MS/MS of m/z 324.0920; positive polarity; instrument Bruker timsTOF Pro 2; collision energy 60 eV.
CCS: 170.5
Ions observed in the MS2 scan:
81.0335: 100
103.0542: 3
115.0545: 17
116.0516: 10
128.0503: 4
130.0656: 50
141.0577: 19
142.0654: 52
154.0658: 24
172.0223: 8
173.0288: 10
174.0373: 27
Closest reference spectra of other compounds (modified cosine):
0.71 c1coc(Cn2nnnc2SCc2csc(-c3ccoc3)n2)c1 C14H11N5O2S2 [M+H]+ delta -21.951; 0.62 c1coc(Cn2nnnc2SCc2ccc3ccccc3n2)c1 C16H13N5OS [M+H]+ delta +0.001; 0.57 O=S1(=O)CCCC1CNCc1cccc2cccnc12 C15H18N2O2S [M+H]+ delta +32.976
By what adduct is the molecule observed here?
[M+H]+
Elemental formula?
C16H13N5OS
Functional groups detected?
thioether, benzene ring, pyridine, furan
Identify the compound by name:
8-[({1-[(furan-2-yl)methyl]-1H-1,2,3,4-tetrazol-5-yl}sulfanyl)methyl]quinoline
Candidate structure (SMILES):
c1coc(Cn2nnnc2SCc2cccc3cccnc23)c1
